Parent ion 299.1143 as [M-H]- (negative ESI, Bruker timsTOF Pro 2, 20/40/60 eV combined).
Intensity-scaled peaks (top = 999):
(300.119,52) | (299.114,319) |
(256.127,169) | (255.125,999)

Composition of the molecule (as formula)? C15H16N4O3
Give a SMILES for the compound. Cc1cc(C(=O)O)ccc1C(=O)N1CCCn2nncc2C1
